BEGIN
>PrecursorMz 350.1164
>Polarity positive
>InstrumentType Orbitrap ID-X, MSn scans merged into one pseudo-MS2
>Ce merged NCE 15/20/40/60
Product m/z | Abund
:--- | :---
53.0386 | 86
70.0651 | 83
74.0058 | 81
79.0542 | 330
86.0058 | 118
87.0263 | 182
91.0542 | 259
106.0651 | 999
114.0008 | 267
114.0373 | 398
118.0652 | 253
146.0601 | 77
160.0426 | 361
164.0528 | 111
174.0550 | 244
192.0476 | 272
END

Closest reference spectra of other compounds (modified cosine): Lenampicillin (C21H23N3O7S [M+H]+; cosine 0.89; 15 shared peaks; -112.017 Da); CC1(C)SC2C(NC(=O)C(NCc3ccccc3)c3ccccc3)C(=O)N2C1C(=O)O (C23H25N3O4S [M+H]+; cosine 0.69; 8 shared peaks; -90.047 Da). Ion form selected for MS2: [M+H]+. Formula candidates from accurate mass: C11H26Cl2N3O3P (+0.7 ppm), C16H19N3O4S (-1.4 ppm), C17H20FN3S2 (+2.5 ppm); 45 CHNOPSFCl formulas within 5 ppm. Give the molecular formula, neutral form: C16H19N3O4S. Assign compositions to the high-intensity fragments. 192.0476 C10H10NOS+; 160.0426 C6H10NO2S+; 114.0373 C5H8NS+; 106.0651 C7H8N+; 79.0542 C6H7+. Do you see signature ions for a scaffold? 91.0542 = benzyl/tropylium. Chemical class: Organoheterocyclic compounds > Lactams > Beta lactams. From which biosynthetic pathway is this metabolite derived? Amino acids and Peptides / β-lactams / Penicillins. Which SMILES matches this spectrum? CC1(C)SC2C(NC(=O)C(N)c3ccccc3)C(=O)N2C1C(=O)O. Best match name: Ampicillin. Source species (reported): Streptomyces niveus, Streptomyces koyangensis, Streptomyces hygroscopicus and others.
